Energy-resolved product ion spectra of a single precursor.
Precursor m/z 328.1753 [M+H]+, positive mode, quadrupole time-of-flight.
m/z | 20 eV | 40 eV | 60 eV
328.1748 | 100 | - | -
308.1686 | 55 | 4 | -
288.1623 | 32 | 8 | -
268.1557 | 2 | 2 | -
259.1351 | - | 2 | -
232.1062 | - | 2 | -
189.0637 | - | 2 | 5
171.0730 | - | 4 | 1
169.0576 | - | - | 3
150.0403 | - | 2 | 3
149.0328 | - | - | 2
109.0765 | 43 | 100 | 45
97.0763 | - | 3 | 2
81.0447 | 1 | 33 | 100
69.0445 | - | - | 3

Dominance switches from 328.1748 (C15H21F3N5+) to 81.0447 (C4H5N2+) across the collision energy range.
FORMULA	C15H20F3N5
SMILES	CCn1nccc1CNCC1CCc2nc(C(F)(F)F)cn2C1
